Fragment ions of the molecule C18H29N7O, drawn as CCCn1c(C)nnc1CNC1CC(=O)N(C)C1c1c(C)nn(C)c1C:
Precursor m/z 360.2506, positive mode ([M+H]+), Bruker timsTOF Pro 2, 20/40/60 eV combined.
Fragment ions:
84.0563 / 11
123.0922 / 10
126.1030 / 21
138.1031 / 13
206.1297 / 9
250.1668 / 100
329.2092 / 14
360.2511 / 16
